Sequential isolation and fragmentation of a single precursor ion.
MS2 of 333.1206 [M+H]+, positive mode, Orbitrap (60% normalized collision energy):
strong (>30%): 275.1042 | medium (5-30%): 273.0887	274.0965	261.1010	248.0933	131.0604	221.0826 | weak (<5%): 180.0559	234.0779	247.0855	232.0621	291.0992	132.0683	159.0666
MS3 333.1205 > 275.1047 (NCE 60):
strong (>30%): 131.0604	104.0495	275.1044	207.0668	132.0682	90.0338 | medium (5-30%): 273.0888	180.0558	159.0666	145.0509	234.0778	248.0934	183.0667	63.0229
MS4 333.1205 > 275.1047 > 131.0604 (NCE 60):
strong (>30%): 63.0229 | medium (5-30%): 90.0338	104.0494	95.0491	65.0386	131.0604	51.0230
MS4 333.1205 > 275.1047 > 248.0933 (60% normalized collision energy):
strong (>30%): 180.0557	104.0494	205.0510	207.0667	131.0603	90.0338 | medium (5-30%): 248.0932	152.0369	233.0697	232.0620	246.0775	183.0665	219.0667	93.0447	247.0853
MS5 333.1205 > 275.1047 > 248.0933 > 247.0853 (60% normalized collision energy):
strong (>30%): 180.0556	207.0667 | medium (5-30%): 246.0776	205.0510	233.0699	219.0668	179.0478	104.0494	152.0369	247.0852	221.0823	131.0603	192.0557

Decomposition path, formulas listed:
C16H13N8O+ -(CH2N2O)-> C15H11N6+ -(C7H4N4)-> C8H7N2+
C16H13N8O+ -(CH2N2O)-> C15H11N6+ -(CHN)-> C14H10N5+ -(H)-> C14H9N5+
FORMULA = C16H12N8O
SMILES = Cc1nc2ccc(-n3c(-c4nonc4N)nc4cnccc43)cc2[nH]1
